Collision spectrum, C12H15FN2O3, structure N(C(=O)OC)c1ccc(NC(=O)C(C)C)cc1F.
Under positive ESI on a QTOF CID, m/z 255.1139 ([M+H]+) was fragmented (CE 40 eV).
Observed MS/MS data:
mz,intensity
125.0514,100
153.0464,24
111.0479,8
110.0401,7
98.0405,3
133.0396,2
